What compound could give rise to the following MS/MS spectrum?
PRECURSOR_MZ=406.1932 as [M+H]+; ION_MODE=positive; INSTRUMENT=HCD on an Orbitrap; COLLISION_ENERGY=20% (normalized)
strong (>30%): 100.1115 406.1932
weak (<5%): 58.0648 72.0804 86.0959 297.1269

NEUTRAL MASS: 405.1859
PRECURSOR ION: C26H29ClNO+
FRAGMENTS: 100.1115 C6H14N+
FORMULA: C26H28ClNO
RDBE: 13
CLASS: Stilbenes
GROUPS: tertiary amine, benzene ring
SMILES: c1(OCCN(CC)CC)ccc(C(=C(Cl)c2ccccc2)c2ccccc2)cc1
NAME: Enclomiphene
